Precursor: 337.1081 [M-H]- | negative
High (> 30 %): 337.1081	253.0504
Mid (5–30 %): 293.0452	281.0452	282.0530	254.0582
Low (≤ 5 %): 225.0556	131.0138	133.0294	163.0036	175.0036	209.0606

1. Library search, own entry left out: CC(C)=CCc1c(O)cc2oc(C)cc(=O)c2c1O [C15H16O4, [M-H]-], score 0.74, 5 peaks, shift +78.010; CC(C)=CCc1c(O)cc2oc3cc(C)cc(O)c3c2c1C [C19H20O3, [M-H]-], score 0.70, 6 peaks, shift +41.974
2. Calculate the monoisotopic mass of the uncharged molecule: 338.1154
3. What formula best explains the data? C20H18O5
4. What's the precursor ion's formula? C20H17O5-
5. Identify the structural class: Isoflavonoids
6. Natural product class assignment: Shikimates and Phenylpropanoids / Isoflavonoids
7. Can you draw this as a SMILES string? CC(C)=CCc1c(O)cc2occ(-c3ccc(O)cc3)c(=O)c2c1O
8. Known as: Wighteone
9. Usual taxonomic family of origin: Fabaceae
10. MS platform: Orbitrap ID-X, MSn scans merged into one pseudo-MS2
11. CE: stepped or merged NCE 20/40/60
